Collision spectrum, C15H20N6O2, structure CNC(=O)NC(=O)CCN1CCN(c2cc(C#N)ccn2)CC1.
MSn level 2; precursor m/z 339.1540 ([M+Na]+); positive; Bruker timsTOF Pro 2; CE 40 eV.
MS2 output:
MID-SIZE PEAKS (5 to 30%): 67.054 [C5H7+],127.036,156.066 [C8H9N2Na+]
BIG PEAKS (over 30%): 84.081 [C5H10N+],110.061 [C6H8NO+],112.076 [C6H10NO+],128.071,130.087
